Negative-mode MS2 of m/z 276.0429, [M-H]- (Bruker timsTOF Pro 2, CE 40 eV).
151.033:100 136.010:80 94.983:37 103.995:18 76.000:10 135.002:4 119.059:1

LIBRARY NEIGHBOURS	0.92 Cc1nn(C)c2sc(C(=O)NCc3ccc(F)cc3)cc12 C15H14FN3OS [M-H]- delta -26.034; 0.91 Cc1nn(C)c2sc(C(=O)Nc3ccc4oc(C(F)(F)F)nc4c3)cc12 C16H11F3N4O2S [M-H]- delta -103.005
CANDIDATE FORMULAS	C10H10F3N3OS (+1.8 ppm), C15H7N3O3 (+5.2 ppm), C12H11ClF3NO (+7.4 ppm); 45 CHNOPSFCl formulas within 10 ppm
FORMULA	C10H10F3N3OS
GROUPS	amide; thiophene; pyrazole; trifluoromethyl
SMILES	c1c(C(=O)NCC(F)(F)F)sc2c1c(C)nn2C
NAME	1,3-dimethyl-N-(2,2,2-trifluoroethyl)-1H-thieno[2,3-c]pyrazole-5-carboxamide
